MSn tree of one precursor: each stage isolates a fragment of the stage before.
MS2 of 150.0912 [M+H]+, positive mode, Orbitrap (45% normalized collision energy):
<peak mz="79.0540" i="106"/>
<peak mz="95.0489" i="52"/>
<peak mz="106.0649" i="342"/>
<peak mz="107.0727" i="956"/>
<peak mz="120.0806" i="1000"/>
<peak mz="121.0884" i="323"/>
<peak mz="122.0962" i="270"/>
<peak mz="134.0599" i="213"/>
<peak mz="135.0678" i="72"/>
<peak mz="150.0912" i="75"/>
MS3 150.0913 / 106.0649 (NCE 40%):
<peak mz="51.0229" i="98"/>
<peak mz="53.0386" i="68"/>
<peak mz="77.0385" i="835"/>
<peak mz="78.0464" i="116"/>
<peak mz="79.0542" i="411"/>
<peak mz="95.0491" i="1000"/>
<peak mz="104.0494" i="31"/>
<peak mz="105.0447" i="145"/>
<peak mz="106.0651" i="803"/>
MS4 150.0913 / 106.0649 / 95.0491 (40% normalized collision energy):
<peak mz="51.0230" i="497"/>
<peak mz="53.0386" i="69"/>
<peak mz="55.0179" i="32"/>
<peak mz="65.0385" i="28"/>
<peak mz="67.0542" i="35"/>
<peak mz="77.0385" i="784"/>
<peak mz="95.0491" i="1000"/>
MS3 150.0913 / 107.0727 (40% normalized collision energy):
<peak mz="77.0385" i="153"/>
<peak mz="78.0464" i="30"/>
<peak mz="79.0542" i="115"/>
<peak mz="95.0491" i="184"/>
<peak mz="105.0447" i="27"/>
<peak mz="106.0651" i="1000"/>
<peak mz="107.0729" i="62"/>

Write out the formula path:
C9H12NO+, minus C2H4O gives C7H8N+
C9H12NO+, minus C2H3O gives C7H9N+
Q: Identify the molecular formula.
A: C9H11NO
Q: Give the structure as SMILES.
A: CN(C)c1ccc(C=O)cc1
Q: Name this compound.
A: 4-(DIMETHYLAMINO)BENZALDEHYDE
